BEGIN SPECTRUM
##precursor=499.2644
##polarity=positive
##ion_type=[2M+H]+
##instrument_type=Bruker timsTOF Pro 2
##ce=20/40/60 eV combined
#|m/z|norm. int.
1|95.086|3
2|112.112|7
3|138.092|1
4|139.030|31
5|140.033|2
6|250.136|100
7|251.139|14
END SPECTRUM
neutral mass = 249.1277
formula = C13H16FN3O
precursor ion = C26H33F2N6O2+
rdbe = 7
smiles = O=C(Nc1ccc(F)nc1)N1CCC2(CCC2)C1
